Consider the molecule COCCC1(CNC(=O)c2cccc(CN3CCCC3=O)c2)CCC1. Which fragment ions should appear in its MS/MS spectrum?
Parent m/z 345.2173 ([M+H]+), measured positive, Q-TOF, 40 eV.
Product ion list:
mz_array = [91.056,95.087,119.050,146.097,174.092,201.103,202.087,220.098];
intensity_array = [58,36,758,21,66,63,1000,23];
CCS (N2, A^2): 185.2
